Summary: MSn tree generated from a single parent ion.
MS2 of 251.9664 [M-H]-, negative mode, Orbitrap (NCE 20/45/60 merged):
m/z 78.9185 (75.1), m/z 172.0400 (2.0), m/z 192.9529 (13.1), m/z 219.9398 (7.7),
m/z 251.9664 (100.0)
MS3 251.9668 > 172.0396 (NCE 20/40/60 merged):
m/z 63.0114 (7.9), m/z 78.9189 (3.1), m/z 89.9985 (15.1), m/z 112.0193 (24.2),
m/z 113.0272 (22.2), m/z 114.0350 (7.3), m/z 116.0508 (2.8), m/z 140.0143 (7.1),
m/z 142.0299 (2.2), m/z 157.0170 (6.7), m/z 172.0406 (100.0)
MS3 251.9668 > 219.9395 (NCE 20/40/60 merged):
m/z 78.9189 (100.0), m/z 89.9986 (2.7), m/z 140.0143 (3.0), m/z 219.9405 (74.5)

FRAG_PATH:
C10H7BrNO2- -(BrH)-> C10H6NO2-
C10H7BrNO2- -(CH4O)-> C9H3BrNO-
{"formula": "C10H8BrNO2", "class": "Organoheterocyclic compounds / Indoles and derivatives", "smiles": "COC(=O)c1c[nH]c2ccc(Br)cc12"}
